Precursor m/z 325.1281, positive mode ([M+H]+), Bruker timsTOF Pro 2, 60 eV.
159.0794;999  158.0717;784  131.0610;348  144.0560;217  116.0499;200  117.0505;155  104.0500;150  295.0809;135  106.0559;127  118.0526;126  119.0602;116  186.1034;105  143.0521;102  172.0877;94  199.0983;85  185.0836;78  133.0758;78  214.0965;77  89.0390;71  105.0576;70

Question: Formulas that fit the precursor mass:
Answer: C15H15F3N4O (+3.2 ppm), C10H16N10OS (-6.5 ppm), C14H17FN4O4 (-7.9 ppm); 52 CHNOPSFCl formulas within 10 ppm
Question: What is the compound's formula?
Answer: C15H15F3N4O
Question: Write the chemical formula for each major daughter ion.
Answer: 295.0809 C13H10F3N4O+, 158.0717 C9H8N3+, 144.0560 C8H6N3+, 119.0602 C7H7N2+, 118.0526 C7H6N2+
Question: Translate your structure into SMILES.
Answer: FC(F)(F)C1(N(C)C(=O)c2cncc(-c3cnn(C)c3)c2)CC1
